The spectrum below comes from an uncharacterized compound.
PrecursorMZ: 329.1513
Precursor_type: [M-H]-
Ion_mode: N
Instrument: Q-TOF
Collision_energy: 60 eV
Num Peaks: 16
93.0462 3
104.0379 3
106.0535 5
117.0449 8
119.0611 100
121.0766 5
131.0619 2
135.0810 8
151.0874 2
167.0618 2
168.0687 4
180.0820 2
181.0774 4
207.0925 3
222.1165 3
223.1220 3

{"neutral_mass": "330.1580", "precursor_ion": "C18H21N2O4-", "fragments": "135.0810 C9H11O-; 121.0766 C7H9N2-; 119.0611 C7H7N2-; 117.0449 C7H5N2-; 106.0535 C6H6N2-", "formula": "C18H22N2O4", "rdbe": "9", "groups": "carboxylic acid; methoxy; benzene ring; pyrazole", "smiles": "c1ccc(Cn2cc(C3OCCCC3C(=O)O)cn2)cc1COC", "name": "(2R,3R)-2-(1-{[3-(methoxymethyl)phenyl]methyl}-1H-pyrazol-4-yl)oxane-3-carboxylic acid"}
